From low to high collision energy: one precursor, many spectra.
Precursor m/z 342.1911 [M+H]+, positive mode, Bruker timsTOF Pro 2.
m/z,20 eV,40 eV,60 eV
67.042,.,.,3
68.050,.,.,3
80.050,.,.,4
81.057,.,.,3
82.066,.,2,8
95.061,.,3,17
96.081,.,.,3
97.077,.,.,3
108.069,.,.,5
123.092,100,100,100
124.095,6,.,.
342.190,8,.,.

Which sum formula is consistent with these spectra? C16H22F3N5. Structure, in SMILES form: CCc1nn(C)cc1CN1CCCC(c2ncc(C(F)(F)F)[nH]2)C1.
